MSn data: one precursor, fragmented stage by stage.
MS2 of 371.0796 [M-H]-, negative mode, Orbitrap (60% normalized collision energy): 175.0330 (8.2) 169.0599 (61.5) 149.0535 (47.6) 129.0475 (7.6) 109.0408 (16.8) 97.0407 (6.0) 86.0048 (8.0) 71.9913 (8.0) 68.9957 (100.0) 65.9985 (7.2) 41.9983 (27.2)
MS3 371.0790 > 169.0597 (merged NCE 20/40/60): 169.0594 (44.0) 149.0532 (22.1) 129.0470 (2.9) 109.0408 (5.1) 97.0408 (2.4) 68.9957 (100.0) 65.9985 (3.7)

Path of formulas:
C15H14F3N4O2S- -(C10H6N2OS)-> C5H8F3N2O-
1. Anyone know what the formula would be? C15H15F3N4O2S
2. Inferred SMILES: CC(NC(=O)Nc1csnc1-c1ccccc1)C(=O)NCC(F)(F)F
